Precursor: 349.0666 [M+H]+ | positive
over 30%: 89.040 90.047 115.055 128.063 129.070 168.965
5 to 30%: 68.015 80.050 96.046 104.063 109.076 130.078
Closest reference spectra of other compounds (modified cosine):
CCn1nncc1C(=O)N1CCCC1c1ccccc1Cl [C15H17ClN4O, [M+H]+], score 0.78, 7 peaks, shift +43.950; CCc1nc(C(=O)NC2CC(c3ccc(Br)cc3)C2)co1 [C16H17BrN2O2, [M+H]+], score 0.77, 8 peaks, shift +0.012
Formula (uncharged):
C15H17BrN4O
Formula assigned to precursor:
C15H18BrN4O+
Product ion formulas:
168.965 C7H6Br+, 130.078 C10H10+, 129.070 C10H9+, 128.063 C10H8+, 115.055 C9H7+, 90.047 C7H6+, 89.040 C7H5+, 68.015 C3H2NO+
What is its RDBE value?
9
Functional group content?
amide, benzene ring, aryl bromide
Putative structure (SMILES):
c1cccc(Br)c1CC1CN(C(=O)c2cn(CC)nn2)C1
MS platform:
Bruker timsTOF Pro 2
Which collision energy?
60 eV
CCS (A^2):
255.5
